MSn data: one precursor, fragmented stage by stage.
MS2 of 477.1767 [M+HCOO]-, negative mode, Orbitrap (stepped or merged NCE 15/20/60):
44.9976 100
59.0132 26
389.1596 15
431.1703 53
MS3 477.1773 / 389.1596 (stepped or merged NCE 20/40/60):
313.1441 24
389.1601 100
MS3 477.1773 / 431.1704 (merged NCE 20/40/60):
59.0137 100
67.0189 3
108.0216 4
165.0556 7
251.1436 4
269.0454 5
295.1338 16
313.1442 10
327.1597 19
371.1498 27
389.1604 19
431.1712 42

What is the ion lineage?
C24H29O10-, minus C3H4O3 gives C21H25O7-
C24H29O10-, minus CH2O2 gives C23H27O8-
Which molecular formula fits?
C23H28O8
State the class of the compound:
Lipids and lipid-like molecules / Prenol lipids
Propose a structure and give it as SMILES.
C1(c2ccoc2)CC2(C)C(CCC3(C)C(C(=O)OC)CC(OC(C)=O)C(=O)C32)C(=O)O1
Chemical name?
Salvinorin A
Give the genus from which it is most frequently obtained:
Salvia
